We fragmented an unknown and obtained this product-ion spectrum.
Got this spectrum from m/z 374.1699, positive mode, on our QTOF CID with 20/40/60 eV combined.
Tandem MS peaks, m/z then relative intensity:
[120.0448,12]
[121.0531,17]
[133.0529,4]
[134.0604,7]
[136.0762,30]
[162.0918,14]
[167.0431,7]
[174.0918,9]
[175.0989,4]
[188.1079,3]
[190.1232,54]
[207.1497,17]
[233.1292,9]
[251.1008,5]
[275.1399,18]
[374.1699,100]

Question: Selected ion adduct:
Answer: [M+H]+
Question: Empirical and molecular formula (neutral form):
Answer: C17H22F3N3O3
Question: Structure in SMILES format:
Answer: COc1ccccc1N1CCC(NC(=O)CC(=O)NCC(F)(F)F)CC1
